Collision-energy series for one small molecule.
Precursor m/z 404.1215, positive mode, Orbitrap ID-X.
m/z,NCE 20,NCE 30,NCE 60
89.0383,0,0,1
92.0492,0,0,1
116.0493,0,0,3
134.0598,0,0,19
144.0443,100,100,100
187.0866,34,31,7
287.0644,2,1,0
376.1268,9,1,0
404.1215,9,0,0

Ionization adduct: [M+H]+
So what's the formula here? C20H16F3N3O3
Annotated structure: c12cc(C(=O)N3CCNC(=O)C3c3ccc(OC(F)(F)F)cc3)ccc1cc[nH]2
